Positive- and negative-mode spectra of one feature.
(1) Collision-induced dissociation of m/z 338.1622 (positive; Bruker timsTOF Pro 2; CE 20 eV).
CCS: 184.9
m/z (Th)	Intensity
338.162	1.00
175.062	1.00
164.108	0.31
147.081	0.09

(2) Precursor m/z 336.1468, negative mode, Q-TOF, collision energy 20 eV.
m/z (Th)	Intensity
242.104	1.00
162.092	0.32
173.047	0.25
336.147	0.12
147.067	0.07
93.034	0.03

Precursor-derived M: 337.1549 from 338.1622 as [M+H]+, 337.1541 from 336.1468 as [M-H]-.
Elemental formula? C18H19N5O2. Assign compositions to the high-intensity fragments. from the [M+H]+ precursor, 175.062 C8H7N4O+; 164.108 C10H14NO+; 147.081 C10H11O+. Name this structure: 2-(4-hydroxyphenyl)-N-{2-methyl-[1,2,4]triazolo[1,5-a]pyridin-6-yl}pyrrolidine-1-carboxamide. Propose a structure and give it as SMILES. C1CCN(C(=O)Nc2ccc3nc(C)nn3c2)C1c1ccc(O)cc1.
